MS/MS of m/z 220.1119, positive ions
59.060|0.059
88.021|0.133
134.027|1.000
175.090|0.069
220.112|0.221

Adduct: [M+H]+
Neutral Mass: 219.1041
Formula: C8H17N3O2S
Fragments: 175.090 C7H15N2OS+, 134.027 C4H8NO2S+, 88.021 C3H6NS+, 59.060 C2H7N2+
Class: Organic acids and derivatives > Carboxylic acids and derivatives
Smiles: CC(N)=NCCSCCC(N)C(=O)O
Instrument: Orbitrap ID-X
Collision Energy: NCE 20
